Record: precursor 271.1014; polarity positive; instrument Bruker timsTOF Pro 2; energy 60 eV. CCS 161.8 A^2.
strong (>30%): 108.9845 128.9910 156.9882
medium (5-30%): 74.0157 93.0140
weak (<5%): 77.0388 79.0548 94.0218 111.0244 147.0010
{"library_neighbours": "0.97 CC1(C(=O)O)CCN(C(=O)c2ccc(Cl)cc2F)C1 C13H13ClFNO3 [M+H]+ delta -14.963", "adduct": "[M+H]+", "neutral_mass": "270.0935", "candidate_formulas": "C13H16ClFN2O (+2.2 ppm), C11H12F2N4O2 (+4.8 ppm), C13H19ClN2S (-6.0 ppm); 27 CHNOPSFCl formulas within 10 ppm", "formula": "C13H16ClFN2O", "fragments": "128.9910 C6H3ClF+, 93.0140 C6H2F+", "rdbe": "6", "smiles": "O=C(c1ccc(Cl)cc1F)N1CCCC(N)C1C"}
